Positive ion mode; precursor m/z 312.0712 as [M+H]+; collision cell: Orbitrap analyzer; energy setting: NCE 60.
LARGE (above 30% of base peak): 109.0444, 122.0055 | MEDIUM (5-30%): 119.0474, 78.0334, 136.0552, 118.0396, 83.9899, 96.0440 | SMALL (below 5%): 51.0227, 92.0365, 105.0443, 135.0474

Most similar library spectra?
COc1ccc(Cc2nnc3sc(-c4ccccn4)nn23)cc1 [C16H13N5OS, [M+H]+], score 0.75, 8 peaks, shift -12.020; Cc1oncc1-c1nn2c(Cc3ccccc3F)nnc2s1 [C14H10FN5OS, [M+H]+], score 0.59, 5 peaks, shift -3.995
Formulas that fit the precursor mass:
C15H10FN5S (-0.5 ppm), C9H18ClN5OS2 (-0.7 ppm), C13H12F2N3O2P (+1.3 ppm); 28 CHNOPSFCl formulas within 5 ppm
Which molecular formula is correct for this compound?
C15H10FN5S
Which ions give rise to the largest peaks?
109.0444 C7H6F+; 78.0334 C5H4N+
Which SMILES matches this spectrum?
Fc1ccccc1Cc1nnc2sc(-c3cccnc3)nn12
What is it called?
3-(2-fluorobenzyl)-6-(3-pyridinyl)[1,2,4]triazolo[3,4-b][1,3,4]thiadiazole
